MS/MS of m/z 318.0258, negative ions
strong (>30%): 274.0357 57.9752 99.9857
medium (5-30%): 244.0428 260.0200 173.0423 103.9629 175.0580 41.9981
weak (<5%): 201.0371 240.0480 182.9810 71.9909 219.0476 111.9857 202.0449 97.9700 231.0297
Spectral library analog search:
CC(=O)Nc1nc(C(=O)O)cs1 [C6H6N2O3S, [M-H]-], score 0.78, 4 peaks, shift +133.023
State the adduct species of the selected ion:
[M-H]-
Calculate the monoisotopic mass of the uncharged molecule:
319.0337
Candidate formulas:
C10H14ClN5OS2 (+0.8 ppm), C15H13NO3S2 (-1.9 ppm), C15H5N5O4 (-3.4 ppm), C13H4F3N5O2 (+4.3 ppm); 37 CHNOPSFCl formulas within 5 ppm
Give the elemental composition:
C15H13NO3S2
Precursor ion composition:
C15H12NO3S2-
Main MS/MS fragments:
274.0357 C14H12NOS2-, 260.0200 C13H10NOS2-, 244.0428 C13H10NO2S-, 175.0580 C11H11S-, 173.0423 C11H9S-, 103.9629 C2H2NS2-, 99.9857 C3H2NOS-, 57.9752 CNS-
Diagnostic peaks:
41.9981 = cyanate
Predicted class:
Carboxylic acids and derivatives / Amino acids, peptides, and analogues
Output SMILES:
CC(=Cc1ccccc1)C=C1SC(=S)N(CC(=O)O)C1=O
Record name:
Epalrestate
Which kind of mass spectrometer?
Orbitrap ID-X
Which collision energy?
NCE 15%
